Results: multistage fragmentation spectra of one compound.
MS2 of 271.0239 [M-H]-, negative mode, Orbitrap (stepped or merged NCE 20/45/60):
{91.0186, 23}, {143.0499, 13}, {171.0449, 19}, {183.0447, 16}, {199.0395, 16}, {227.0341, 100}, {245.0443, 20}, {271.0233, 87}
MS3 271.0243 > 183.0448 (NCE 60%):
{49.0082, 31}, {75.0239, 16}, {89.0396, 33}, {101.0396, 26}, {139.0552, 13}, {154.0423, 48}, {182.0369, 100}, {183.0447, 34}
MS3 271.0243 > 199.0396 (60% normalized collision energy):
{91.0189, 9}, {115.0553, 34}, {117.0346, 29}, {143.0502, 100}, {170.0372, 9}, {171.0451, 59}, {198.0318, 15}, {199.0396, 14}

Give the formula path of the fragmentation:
C14H7O6- -(C2O4)-> C12H7O2-
C14H7O6- -(C2O3)-> C12H7O3-
Q: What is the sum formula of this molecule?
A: C14H8O6
Q: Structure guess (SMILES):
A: O=C(O)c1cc(O)c2c(=O)c3cc(O)ccc3oc2c1
